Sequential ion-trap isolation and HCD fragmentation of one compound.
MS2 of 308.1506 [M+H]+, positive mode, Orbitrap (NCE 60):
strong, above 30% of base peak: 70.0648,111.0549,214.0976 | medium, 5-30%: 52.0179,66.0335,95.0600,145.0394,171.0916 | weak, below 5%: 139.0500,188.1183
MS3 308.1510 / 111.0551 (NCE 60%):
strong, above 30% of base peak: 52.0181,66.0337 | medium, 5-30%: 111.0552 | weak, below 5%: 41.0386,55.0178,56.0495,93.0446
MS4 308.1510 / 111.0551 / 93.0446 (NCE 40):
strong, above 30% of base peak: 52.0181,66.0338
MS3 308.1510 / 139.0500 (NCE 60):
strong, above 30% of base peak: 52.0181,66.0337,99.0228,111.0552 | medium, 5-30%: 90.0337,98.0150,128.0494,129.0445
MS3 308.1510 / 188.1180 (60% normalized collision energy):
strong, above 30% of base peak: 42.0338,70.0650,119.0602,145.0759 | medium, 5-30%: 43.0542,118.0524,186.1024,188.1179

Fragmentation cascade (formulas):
C17H18N5O+, minus C6H4N2O gives C11H14N3+
Which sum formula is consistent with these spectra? C17H17N5O
Structural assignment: Cc1cnc(C(=O)Nc2cccc(-c3nc(C)c(C)[nH]3)c2)cn1
